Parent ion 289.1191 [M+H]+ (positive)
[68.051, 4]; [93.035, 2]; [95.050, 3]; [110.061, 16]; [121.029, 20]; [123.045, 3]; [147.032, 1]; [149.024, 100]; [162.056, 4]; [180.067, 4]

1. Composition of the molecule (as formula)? C15H16N2O4
2. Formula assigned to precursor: C15H17N2O4+
3. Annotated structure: c1(C(=O)N(C)Cc2c(C)noc2C)ccc2c(c1)OCO2
4. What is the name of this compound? N-[(3,5-dimethyl-1,2-oxazol-4-yl)methyl]-N-methyl-1,3-dioxaindane-5-carboxamide
5. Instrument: Bruker timsTOF Pro 2
6. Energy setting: 40 eV
7. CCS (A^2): 233.2
